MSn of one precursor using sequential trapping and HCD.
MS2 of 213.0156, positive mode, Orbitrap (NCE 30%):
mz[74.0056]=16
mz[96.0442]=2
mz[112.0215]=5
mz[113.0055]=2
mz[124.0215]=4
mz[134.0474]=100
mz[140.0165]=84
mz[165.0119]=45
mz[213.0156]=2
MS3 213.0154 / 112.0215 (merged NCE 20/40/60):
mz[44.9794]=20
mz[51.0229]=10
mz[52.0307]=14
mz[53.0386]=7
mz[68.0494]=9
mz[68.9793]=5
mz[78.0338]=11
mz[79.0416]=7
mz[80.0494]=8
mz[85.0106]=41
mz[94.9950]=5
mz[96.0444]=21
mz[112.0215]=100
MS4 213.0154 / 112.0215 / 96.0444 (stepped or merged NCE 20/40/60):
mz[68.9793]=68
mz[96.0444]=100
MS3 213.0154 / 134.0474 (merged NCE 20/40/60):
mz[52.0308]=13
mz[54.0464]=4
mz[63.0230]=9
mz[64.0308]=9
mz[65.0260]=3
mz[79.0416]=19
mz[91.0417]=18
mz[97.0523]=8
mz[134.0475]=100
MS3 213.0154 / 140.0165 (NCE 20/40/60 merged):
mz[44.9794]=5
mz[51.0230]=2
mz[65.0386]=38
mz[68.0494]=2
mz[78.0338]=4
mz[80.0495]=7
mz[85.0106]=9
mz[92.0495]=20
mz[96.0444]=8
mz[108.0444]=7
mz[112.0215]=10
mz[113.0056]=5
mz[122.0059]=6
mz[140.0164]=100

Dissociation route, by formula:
C8H9N2OS2+, minus C3H3NOS gives C5H6NS+
C8H9N2OS2+, minus C2H3NS gives C6H6NOS+
adduct: [M+H]+
formula: C8H8N2OS2
smiles: CSC1=N[S+]([O-])c2ccccc2N1
